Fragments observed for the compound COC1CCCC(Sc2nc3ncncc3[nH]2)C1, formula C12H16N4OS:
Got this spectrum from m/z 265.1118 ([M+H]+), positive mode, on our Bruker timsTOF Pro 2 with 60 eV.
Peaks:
-----
77.039:0.07 C6H5+
79.055:0.15 C6H7+
81.070:0.12 C6H9+
94.040:0.16
95.048:0.12 C6H7O+
99.002:0.22
108.985:0.21
111.001:0.06
121.051:0.11 C5H5N4+
126.013:0.89
135.997:0.12 C5H2N3S+
153.023:1.00 C5H5N4S+
-----
